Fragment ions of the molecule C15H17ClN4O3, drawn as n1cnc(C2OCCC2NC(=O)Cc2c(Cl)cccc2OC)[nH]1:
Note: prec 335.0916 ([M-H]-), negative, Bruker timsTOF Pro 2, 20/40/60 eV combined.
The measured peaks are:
<m_z>153.078 335.090 179.059 140.003 98.036</m_z>
<intensity>1.00 0.32 0.12 0.08 0.03</intensity>
<annotation>"C6H9N4O-" "C15H16ClN4O3-" "" "" "C3H4N3O-"</annotation>
CCS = 178.7
